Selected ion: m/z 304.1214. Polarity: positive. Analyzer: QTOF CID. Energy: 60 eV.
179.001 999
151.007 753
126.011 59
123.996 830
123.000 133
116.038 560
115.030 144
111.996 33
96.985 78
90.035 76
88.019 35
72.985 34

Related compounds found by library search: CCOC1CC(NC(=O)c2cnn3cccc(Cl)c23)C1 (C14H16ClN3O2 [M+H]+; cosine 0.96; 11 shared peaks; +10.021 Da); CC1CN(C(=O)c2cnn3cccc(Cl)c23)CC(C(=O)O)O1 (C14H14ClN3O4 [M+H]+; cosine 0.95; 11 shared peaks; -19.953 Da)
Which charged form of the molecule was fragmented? [M+H]+
Formula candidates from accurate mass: C16H18ClN3O (+0.9 ppm), C15H18N3O2P (+1.5 ppm), C14H22FNOS2 (+4.7 ppm); 38 CHNOPSFCl formulas within 10 ppm
Which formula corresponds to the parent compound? C16H18ClN3O
Parent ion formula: C16H19ClN3O+
Structure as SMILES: c1nn2cccc(Cl)c2c1C(=O)NCC1CC1C1CCC1
